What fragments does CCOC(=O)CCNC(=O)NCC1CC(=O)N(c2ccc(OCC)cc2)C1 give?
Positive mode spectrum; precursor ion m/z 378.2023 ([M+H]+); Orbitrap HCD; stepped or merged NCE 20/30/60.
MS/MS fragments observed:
{"data": [[55.0178, 7, "C3H3O+"], [55.0542, 7, "C4H7+"], [72.0443, 17, "C3H6NO+"], [96.0443, 7, "C5H6NO+"], [98.0599, 19, "C5H8NO+"], [109.0522, 9, "C6H7NO+"], [118.0861, 82, "C5H12NO2+"], [137.0836, 29, "C8H11NO+"], [150.0913, 15, "C9H12NO+"], [218.1178, 16, "C13H16NO2+"], [235.1442, 98, "C13H19N2O2+"], [261.1235, 52, "C14H17N2O3+"], [278.1501, 28, "C14H20N3O3+"], [290.1500, 11, "C15H20N3O3+"], [332.1600, 100, "C17H22N3O4+"], [378.2023, 27, "C19H28N3O5+"]]}
